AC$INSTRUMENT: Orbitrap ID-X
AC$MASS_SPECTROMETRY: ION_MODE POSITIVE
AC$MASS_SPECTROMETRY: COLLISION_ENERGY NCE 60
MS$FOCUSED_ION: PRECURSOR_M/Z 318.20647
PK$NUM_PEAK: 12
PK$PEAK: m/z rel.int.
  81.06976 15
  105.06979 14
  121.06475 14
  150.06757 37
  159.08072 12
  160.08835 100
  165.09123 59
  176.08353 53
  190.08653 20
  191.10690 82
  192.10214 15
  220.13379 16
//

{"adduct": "[M+H]+", "candidate_formulas": "C19H27NO3 (+0.3 ppm), C12H27N7OS (-1.8 ppm), C16H28FNO4 (-3.3 ppm), C13H28N5O2P (+3.6 ppm), C14H27F4NO2 (+4.4 ppm); 8 CHNOPSFCl formulas within 5 ppm", "formula": "C19H27NO3", "groups": "ketone, methoxy, tertiary amine, benzene ring", "smiles": "COc1cc2c(cc1OC)C1CC(=O)C(CC(C)C)CN1CC2"}
